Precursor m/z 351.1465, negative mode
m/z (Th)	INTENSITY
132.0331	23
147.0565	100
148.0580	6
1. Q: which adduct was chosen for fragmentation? [M-H]-
2. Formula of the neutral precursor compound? C19H20N4O3
3. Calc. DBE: 12
4. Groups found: amide; benzene ring; imidazole
5. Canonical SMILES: NC(=O)C(NC(=O)CCn1c(=O)n(C)c2ccccc21)c1ccccc1
6. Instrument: Bruker timsTOF Pro 2
7. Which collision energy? 40 eV
8. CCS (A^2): 184.3
